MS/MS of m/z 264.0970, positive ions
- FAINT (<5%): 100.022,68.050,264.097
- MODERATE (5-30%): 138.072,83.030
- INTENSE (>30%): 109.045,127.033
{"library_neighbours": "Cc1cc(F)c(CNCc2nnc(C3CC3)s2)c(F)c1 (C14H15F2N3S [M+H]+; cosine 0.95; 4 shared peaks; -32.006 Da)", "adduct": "[M+H]+", "neutral_mass": "263.0892", "candidate_formulas": "C9H17ClF3NO2 (-1.0 ppm), C13H14FN3S (+1.8 ppm), C8H9N9O2 (+6.9 ppm), C8H17N5OS2 (+8.6 ppm); 20 CHNOPSFCl formulas within 10 ppm", "formula": "C13H14FN3S", "diagnostic_ions": "109.045 = fluorobenzyl", "rdbe": "8", "smiles": "Fc1ccccc1CNCc1nnc(C2CC2)s1", "name": "[(5-cyclopropyl-1,3,4-thiadiazol-2-yl)methyl][(2-fluorophenyl)methyl]amine", "instrument": "Bruker timsTOF Pro 2", "collision_energy": "20/40/60 eV combined", "ccs": "159.5"}
